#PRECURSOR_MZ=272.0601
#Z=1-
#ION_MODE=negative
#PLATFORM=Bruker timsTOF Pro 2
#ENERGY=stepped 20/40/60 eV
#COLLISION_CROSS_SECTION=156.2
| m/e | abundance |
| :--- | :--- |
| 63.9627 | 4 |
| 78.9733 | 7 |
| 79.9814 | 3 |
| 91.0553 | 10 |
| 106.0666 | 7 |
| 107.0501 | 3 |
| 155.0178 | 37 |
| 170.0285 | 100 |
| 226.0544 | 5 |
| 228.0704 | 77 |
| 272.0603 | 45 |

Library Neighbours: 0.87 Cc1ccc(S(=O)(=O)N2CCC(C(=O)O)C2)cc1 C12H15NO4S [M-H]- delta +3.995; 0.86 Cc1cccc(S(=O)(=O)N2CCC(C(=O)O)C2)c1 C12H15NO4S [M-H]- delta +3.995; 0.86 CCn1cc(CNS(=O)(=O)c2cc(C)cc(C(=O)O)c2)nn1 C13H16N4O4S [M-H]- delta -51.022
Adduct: [M-H]-
Candidate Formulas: C11H15NO5S (+1.0 ppm), C11H13ClFN3O2 (-2.4 ppm), C13H17Cl2NO (-4.9 ppm), C7H8F5N5O (+9.1 ppm), C8H17Cl2N3O3 (+9.8 ppm); 33 CHNOPSFCl formulas within 10 ppm
Formula: C11H15NO5S
Neutral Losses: CO2 (carbon dioxide) to 228.0704
Smiles: Cc1ccc(C(=O)O)cc1S(=O)(=O)NCC(C)O
